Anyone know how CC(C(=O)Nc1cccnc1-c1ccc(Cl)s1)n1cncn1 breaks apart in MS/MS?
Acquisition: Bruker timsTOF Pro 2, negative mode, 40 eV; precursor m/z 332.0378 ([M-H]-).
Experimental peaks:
intense [30-100%]: 173.0178	198.9969
moderate [5-30%]: 68.0246	172.0098	199.0332	227.0283	234.9745
faint [0-5%]: 141.0456	167.0614	171.0029	226.0211	332.0392
